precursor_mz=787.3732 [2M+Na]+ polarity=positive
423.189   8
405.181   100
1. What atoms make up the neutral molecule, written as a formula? C19H30N2O4S
2. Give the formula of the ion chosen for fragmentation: C38H60N4NaO8S2+
3. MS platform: Bruker timsTOF Pro 2
4. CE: 40 eV
5. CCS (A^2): 292.5
